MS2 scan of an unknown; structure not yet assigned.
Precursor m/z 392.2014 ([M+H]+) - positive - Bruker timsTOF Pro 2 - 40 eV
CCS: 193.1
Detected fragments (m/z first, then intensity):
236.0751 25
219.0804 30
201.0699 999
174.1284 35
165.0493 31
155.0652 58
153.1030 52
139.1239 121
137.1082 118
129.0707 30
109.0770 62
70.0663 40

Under [M+H]+, neutral M equals 392.2014 - 1.0073 = 391.1941 Da.
Candidates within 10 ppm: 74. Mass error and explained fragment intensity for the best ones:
C15H24F3N7O2 -0.6 ppm, 97%
C13H29N9OS2 +1.2 ppm, 98%
C20H29N3O3S +3.0 ppm, 100%
C12H25N9O6 +3.4 ppm, 98%
C15H30ClN7OS +5.2 ppm, 98%
Looks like C20H29N3O3S is the answer: fragments fit, +3.0 ppm, RDBE 8.
Annotated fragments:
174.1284 C12H16N+, loss of C8H14N2O3S
155.0652 C7H11N2S+, loss of C13H19NO3
139.1239 C8H15N2+, loss of C12H15NO3S
137.1082 C8H13N2+, loss of C12H17NO3S
129.0707 C10H9+, loss of C10H21N3O3S
109.0770 C6H9N2+, loss of C14H21NO3S
70.0663 C4H8N+, loss of C16H22N2O3S
Fragment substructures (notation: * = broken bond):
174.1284 *CC1CN(*)CCC1c1ccccc1
139.1239 *c1c(CC)nn(C)c1CC
137.1082 *c1c(CC)nn(C)c1CC
These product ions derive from CCc1nn(C)c(CC)c1S(=O)(=O)N1CCC(c2ccccc2)C(CO)C1, molecular formula C20H29N3O3S.
